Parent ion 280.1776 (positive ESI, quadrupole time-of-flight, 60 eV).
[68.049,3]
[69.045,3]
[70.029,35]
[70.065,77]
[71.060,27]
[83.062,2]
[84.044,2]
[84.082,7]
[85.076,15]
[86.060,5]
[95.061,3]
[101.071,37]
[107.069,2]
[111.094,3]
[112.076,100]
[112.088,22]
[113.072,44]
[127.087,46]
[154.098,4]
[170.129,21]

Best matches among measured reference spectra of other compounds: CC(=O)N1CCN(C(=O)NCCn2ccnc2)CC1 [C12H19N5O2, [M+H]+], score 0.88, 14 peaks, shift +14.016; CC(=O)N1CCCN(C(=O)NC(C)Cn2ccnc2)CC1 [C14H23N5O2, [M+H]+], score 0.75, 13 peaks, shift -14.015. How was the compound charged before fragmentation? [M+H]+. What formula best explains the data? C13H21N5O2. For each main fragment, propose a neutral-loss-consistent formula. 127.087 C6H11N2O+; 112.076 C6H10NO+; 70.065 C4H8N+. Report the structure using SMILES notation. C(C)(Cn1ccnc1)NC(=O)N1CCN(C(C)=O)CC1.
